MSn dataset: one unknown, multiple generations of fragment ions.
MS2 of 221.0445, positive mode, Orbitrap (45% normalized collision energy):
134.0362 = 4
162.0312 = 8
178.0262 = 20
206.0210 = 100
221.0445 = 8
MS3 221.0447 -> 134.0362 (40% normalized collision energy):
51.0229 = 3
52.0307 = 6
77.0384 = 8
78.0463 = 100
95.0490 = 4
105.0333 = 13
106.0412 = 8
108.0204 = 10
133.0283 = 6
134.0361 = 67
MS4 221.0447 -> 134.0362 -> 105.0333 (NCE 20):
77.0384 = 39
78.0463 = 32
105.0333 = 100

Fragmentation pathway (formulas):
C11H9O5+ -(C3H3O3)-> C8H6O2+ -(CHO)-> C7H5O+
How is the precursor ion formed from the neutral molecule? [M+H]+
Give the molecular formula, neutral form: C11H8O5
Which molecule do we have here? 5-METHOXY-4-OXO-4H-CHROMENE-2-CARBOXYLIC ACID
Best-matching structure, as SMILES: COc1cccc2oc(C(=O)O)cc(=O)c12
